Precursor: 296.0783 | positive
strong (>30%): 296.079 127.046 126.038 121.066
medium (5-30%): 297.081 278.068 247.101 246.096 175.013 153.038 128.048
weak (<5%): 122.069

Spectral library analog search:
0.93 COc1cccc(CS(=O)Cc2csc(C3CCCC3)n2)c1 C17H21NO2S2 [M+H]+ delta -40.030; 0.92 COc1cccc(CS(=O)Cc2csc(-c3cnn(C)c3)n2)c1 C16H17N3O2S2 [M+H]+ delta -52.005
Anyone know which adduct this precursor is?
[M+H]+
So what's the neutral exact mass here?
295.0701
Candidate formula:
C14H17NO2S2
Assign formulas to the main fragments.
127.046 C6H9NS+, 126.038 C6H8NS+, 121.066 C8H9O+
SMILES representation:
CCc1nc(CS(=O)Cc2cccc(OC)c2)cs1
Instrument:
Bruker timsTOF Pro 2
Energy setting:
20 eV
